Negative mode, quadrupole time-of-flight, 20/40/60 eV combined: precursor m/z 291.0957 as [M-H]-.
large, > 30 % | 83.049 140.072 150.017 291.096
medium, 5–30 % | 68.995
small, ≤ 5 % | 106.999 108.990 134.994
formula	C12H15F3N2O3
groups	amide; alcohol; trifluoromethyl
smiles	Cc1noc(C(F)(F)F)c1C(=O)NCC1(CO)CCC1
name	N-{[1-(hydroxymethyl)cyclobutyl]methyl}-3-methyl-5-(trifluoromethyl)-1,2-oxazole-4-carboxamide
